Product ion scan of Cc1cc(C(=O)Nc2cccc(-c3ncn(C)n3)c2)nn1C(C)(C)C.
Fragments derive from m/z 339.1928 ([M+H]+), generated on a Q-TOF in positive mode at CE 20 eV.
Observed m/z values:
283.131 100 C14H15N6O+
175.098 35 C9H11N4+
109.040 13 C5H5N2O+
339.193 6 C18H23N6O+
165.103 6 C9H13N2O+
